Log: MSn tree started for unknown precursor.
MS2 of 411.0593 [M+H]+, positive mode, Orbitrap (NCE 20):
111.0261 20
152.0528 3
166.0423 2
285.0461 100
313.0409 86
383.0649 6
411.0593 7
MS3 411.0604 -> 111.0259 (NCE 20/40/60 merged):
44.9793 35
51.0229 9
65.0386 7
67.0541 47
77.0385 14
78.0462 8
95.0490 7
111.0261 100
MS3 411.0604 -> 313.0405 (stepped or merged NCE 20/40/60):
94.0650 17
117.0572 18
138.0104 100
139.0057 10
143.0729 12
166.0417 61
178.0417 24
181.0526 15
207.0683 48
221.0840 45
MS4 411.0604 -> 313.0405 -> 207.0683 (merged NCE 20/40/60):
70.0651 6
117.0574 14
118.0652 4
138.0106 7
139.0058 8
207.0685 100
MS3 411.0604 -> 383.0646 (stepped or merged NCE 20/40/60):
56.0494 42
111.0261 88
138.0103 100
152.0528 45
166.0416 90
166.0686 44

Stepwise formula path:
C18H20ClN2O3S2+ -(C12H13ClN2O3S)-> C6H7S+
C18H20ClN2O3S2+ -(C5H6S)-> C13H14ClN2O3S+ -(C2H2O3S)-> C11H12ClN2+
C18H20ClN2O3S2+ -(CO)-> C17H20ClN2O2S2+
Q: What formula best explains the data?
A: C18H19ClN2O3S2
Q: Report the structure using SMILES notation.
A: O=C1CN(CCc2cccs2)C2CS(=O)(=O)CC2N1c1ccc(Cl)cc1
